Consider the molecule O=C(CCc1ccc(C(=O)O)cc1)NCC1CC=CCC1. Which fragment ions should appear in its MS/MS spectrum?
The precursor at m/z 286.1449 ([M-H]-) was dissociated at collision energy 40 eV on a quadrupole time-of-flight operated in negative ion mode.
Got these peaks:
High, >30% at m/z 148.0767 [C9H10NO-].
Mid, 5-30% at m/z 130.0661 [C9H8N-], 131.0501 [C9H7O-], 160.0789, 242.1534 [C16H20NO-].
Low, <5% at m/z 213.1294 [C15H17O-].
Collision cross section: 173.2
